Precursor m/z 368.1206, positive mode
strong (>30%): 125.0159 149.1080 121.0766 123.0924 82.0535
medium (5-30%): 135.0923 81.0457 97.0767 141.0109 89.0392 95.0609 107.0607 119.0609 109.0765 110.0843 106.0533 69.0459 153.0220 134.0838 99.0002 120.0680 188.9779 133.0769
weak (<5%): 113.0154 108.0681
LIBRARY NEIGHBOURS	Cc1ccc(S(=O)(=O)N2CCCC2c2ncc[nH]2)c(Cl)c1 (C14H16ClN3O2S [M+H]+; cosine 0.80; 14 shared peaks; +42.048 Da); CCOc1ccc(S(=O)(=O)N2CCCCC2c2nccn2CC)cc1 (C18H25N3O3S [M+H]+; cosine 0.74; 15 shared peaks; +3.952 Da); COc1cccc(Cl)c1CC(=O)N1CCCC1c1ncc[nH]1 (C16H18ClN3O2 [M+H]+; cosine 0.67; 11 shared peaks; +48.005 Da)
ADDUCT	[M+H]+
CANDIDATE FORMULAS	C17H22ClN3O2S (+3.3 ppm), C13H20F2N3O5P (+6.7 ppm), C13H18N7O4P (-6.7 ppm); 107 CHNOPSFCl formulas within 10 ppm
FORMULA	C17H22ClN3O2S
PRECURSOR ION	C17H23ClN3O2S+
RDBE	8
SMILES	CCn1ccnc1C1CCCCN1S(=O)(=O)c1ccc(C)cc1Cl
INSTRUMENT	Bruker timsTOF Pro 2
COLLISION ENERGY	60 eV
CCS	178.6
